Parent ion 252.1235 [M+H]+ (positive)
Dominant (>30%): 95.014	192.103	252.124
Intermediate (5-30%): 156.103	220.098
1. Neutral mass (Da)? 251.1158
2. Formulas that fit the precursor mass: C13H17NO4 (+1.9 ppm), C11H19F2NOS (+2.7 ppm), C14H18FNS (+7.3 ppm); 9 CHNOPSFCl formulas within 10 ppm
3. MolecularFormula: C13H17NO4
4. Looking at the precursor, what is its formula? C13H18NO4+
5. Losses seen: CH4O (methanol) to 220.098
6. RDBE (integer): 6
7. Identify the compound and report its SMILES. COC(=O)C1CCN(C(=O)c2ccoc2)CC1C
8. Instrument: Bruker timsTOF Pro 2
9. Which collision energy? 20 eV
10. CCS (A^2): 154.2
